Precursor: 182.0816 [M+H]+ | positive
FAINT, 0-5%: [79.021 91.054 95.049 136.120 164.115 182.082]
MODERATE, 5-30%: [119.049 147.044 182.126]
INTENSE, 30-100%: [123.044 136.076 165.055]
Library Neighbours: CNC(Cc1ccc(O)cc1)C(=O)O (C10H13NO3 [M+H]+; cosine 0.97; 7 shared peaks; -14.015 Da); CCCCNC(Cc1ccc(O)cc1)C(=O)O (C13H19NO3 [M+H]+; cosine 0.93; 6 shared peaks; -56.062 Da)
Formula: C9H11NO3
Fragments: 165.055 C9H9O3+, 147.044 C9H7O2+, 136.076 C8H10NO+
Neutral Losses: H3N (ammonia) to 165.055; CH2O2 (formic acid (or H2O + CO)) to 136.076
Diagnostic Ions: 136.076 = tyrosine immonium; 91.054 = benzyl/tropylium
Class: Amino acids, peptides, and analogues
Smiles: NC(Cc1ccc(O)cc1)C(=O)O
Name: D-tyrosine
Instrument: Orbitrap ID-X
Collision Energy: 20% (normalized)
